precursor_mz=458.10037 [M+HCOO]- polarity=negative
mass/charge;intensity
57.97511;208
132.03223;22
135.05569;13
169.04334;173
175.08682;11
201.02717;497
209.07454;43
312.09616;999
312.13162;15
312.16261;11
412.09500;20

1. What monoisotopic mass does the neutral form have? 413.1021
2. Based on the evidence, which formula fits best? C18H18F3N3O3S
3. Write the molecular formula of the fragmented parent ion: C19H19F3N3O5S-
4. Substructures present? amide, thioether, benzene ring, pyrimidine, trifluoromethyl
5. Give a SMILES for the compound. O(c1ccc(NC(=O)CC2CSc3nc(C(C)C)cc(=O)n32)cc1)C(F)(F)F
6. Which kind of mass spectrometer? Orbitrap ID-X
7. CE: NCE 15/20/60 merged
